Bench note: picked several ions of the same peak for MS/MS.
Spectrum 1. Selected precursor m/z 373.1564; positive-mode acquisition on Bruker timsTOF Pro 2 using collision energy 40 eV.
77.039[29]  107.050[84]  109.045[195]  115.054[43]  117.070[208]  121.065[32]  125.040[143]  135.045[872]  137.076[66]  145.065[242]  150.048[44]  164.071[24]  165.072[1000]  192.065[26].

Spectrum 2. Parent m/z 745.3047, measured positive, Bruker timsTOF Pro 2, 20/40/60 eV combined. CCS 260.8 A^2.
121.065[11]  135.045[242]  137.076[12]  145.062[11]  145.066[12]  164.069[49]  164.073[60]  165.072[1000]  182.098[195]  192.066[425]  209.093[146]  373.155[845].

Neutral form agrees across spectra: 372.1491 from 373.1564 as [M+H]+, 372.1487 from 745.3047 as [2M+H]+.
formula: C20H21FN2O4
fragments: from the [2M+H]+ precursor, 373.155 C20H22FN2O4+; 182.098 C10H13FNO+; 165.072 C10H10FO+
smiles: COc1cccc(C(=O)NCC(=O)NC2CCCOc3c(F)cccc32)c1
